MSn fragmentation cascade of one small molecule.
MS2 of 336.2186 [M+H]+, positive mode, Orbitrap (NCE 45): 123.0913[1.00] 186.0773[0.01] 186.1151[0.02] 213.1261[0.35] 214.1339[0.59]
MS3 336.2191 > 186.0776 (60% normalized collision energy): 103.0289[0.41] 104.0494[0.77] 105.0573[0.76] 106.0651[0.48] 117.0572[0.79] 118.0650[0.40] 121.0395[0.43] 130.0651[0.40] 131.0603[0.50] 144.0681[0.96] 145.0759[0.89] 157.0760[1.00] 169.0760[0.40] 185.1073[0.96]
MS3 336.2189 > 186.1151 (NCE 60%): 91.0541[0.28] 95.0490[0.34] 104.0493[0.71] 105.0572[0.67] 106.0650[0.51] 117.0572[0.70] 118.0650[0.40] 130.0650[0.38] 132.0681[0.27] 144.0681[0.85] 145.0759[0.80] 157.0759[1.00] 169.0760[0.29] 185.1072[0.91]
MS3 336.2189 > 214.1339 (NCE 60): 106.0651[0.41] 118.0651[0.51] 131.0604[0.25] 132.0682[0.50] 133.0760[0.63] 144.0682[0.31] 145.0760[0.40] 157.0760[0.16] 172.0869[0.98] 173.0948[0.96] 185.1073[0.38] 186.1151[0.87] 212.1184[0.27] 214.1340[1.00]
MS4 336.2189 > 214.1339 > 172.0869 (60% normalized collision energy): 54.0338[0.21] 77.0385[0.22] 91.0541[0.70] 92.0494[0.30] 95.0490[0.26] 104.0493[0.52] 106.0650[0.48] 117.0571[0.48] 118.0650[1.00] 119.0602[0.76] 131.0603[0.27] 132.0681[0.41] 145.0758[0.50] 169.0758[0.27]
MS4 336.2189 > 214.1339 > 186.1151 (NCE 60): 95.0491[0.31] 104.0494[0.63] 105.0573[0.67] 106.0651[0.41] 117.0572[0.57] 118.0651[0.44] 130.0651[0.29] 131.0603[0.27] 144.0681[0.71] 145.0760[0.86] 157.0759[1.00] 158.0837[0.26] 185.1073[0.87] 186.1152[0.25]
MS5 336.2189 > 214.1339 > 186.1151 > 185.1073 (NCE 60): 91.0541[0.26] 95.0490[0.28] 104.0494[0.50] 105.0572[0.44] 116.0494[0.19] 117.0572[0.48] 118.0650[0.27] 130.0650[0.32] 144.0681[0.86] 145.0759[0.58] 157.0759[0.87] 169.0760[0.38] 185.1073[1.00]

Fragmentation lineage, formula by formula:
C20H26N5+ -(C8H12N3)-> C12H14N2+
C20H26N5+ -(C7H10N2)-> C13H16N3+ -(C3H6)-> C10H10N3+
C20H26N5+ -(C7H10N2)-> C13H16N3+ -(CH2N)-> C12H14N2+ -(H)-> C12H13N2+
{"formula": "C20H25N5", "smiles": "Cc1cc(C(C)Nc2ccc(-c3cn4c(n3)CCCC4)cc2)nn1C"}
